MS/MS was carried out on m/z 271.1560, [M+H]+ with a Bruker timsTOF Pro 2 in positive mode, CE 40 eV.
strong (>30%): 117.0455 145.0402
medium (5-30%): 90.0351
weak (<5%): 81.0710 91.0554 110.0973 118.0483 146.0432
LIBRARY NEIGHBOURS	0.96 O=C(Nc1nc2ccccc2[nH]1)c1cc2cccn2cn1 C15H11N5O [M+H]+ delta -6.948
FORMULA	C15H18N4O
PRECURSOR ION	C15H19N4O+
SMILES	NC1CN(C(=O)c2cc3cccn3cn2)CC12CCC2
NAME	6-{pyrrolo[1,2-c]pyrimidine-3-carbonyl}-6-azaspiro[3.4]octan-8-amine
